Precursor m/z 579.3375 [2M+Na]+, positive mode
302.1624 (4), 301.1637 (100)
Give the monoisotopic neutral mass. 278.1743. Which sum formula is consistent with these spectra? C14H22N4O2. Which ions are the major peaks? 301.1637 C14H22N4NaO2+. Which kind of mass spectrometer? Bruker timsTOF Pro 2. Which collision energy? 40 eV. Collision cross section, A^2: 245.8.
